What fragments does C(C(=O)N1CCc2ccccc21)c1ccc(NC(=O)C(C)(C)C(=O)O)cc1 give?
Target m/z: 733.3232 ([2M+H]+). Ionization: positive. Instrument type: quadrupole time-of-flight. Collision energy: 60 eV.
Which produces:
Moderate [5–30 %]: 106.0657, 118.0654, 202.0881 | Major [> 30 %]: 120.0818, 176.1087, 253.1354, 323.1750, 349.1565, 367.1655
Ion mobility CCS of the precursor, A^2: 268.3
